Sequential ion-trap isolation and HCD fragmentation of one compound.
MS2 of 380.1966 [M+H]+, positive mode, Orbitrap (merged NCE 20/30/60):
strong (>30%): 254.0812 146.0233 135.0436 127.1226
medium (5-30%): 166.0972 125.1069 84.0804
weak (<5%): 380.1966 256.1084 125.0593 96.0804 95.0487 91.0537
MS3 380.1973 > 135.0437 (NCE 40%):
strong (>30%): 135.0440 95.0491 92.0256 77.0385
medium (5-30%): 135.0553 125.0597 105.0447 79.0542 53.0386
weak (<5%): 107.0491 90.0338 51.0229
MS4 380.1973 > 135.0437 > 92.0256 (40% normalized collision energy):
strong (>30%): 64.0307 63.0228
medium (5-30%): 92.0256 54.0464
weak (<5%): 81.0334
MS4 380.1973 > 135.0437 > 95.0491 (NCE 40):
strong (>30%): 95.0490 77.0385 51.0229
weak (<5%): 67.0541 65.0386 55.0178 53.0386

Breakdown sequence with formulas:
C22H26N3O3+ -(C14H19N3O)-> C8H7O2+ -(C2H3O)-> C6H4O+
C22H26N3O3+ -(C14H19N3O)-> C8H7O2+ -(C2O)-> C6H7O+
- Formula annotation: C22H25N3O3
- Which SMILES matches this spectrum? COc1ccc(C(=O)Nc2ccccc2C(=O)N2CCN3CCCC3C2)cc1
